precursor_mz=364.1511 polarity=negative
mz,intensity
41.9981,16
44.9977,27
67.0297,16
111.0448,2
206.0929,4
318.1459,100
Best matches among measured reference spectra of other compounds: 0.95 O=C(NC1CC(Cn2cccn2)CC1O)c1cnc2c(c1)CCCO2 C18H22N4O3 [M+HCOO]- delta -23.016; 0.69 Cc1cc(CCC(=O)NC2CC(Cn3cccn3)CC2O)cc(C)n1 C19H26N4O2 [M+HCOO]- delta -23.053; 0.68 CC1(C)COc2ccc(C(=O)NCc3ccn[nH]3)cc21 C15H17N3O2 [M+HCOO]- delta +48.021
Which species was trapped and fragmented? [M+HCOO]-
So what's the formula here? C16H21N3O4
Class-specific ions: 41.9981 = cyanate
Elucidated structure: c1cc(COC)oc1C(=O)NC1CC(Cn2ccnc2)CC1O
Which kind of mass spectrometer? Orbitrap ID-X
CE: NCE 15/20/60 merged
